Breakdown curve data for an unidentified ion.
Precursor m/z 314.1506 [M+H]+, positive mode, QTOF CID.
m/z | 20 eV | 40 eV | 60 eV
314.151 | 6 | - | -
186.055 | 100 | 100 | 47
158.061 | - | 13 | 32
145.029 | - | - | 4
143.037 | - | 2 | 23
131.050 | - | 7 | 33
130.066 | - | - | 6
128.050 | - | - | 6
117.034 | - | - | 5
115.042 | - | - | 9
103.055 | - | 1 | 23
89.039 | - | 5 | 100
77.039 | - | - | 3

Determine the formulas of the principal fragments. 186.055 C11H8NO2+, 158.061 C10H8NO+, 143.037 C9H5NO+
Formula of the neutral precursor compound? C17H19N3O3
Inferred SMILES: CC1CN(C(=O)c2cn(C)c(=O)c3ccccc23)CC1C(N)=O
